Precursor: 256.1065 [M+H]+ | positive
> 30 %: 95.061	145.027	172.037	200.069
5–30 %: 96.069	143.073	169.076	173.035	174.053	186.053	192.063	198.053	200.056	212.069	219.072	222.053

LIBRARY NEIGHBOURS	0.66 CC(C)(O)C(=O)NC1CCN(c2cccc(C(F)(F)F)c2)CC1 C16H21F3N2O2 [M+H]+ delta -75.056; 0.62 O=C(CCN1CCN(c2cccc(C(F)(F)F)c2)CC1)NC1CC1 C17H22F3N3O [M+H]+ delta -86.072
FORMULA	C12H12F3N3
SMILES	CCc1c(N)cnn1-c1ccc(C(F)(F)F)cc1
INSTRUMENT	Bruker timsTOF Pro 2
COLLISION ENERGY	40 eV
CCS	152.9
